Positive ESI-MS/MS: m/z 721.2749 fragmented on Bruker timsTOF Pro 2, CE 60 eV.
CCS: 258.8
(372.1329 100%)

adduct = [2M+Na]+
formula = C20H19N3O3
precursor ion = C40H38N6NaO6+
